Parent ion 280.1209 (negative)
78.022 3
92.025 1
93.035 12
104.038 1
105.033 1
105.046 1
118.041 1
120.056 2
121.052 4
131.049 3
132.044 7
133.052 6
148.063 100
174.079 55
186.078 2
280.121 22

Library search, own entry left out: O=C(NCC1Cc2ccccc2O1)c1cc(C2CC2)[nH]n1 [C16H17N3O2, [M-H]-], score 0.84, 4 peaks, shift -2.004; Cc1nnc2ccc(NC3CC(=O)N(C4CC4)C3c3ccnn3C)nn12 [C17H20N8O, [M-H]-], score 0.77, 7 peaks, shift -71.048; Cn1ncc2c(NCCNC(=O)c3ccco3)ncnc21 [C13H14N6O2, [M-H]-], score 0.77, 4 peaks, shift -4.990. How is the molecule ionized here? [M-H]-. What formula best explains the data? C15H15N5O. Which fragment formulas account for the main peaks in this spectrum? 174.079 C8H8N5-; 148.063 C6H6N5-; 133.052 C6H5N4-; 132.044 C8H6NO-; 131.049 C9H7O-; 121.052 C5H5N4-; 93.035 C6H5O-. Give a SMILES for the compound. Cc1nnc2ccc(NCC3Cc4ccccc4O3)nn12. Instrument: Bruker timsTOF Pro 2. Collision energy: 20/40/60 eV combined. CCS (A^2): 171.1.
